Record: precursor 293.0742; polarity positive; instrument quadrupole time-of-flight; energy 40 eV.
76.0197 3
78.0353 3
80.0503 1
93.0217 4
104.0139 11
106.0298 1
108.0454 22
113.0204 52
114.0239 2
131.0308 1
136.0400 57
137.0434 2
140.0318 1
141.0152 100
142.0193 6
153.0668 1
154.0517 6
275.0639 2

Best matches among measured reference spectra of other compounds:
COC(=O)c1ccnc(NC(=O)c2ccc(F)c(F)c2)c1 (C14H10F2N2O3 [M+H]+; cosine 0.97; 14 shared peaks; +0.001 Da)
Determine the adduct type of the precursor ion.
[M+H]+
Best-fit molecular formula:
C14H10F2N2O3
What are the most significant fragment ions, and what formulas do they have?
141.0152 C7H3F2O+, 113.0204 C6H3F2+
Notes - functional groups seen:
ester; amide; methoxy; benzene ring; pyridine; aryl fluoride
Proposed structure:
c1c(F)cc(F)cc1C(=O)Nc1cc(C(=O)OC)ccn1
Known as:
methyl 2-(3,5-difluorobenzamido)pyridine-4-carboxylate
